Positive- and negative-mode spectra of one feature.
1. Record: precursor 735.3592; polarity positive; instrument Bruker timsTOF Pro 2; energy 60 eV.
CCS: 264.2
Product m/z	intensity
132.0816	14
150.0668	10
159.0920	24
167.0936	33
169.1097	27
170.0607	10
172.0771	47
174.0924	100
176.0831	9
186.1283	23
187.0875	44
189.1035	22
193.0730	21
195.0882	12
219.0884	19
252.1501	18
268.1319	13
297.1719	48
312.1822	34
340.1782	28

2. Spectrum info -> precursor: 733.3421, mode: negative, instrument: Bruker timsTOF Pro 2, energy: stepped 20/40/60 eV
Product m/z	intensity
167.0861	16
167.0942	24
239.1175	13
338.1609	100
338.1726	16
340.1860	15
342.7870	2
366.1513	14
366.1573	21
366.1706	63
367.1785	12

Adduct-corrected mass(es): 367.1760 from 735.3592 as [2M+H]+, 367.1747 from 733.3421 as [2M-H]-.
{"formula": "C18H21N7O2", "fragments": "from the [2M-H]- precursor, 338.1726 C17H20N7O-; 167.0942 C7H11N4O-", "smiles": "c1cccc(CC)c1-n1cc(C(=O)N2CCCC(c3nc(=O)[nH][nH]3)C2)nn1", "name": "5-{1-[1-(2-ethylphenyl)-1H-1,2,3-triazole-4-carbonyl]piperidin-3-yl}-2,3-dihydro-1H-1,2,4-triazol-3-one"}
